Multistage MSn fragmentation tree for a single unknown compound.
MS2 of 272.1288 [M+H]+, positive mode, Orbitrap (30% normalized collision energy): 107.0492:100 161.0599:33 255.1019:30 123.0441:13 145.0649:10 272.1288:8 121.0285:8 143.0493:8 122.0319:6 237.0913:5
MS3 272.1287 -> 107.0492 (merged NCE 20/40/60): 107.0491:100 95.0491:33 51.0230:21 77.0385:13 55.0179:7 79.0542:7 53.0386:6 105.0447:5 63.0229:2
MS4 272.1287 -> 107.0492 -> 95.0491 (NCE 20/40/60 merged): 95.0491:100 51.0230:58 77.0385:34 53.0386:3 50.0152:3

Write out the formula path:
C16H18NO3+ -(C9H11NO2)-> C7H7O+ -(C)-> C6H7O+
formula: C16H17NO3
smiles: Oc1ccc(CC2NCCc3cc(O)c(O)cc32)cc1
name: Norcoclaurine
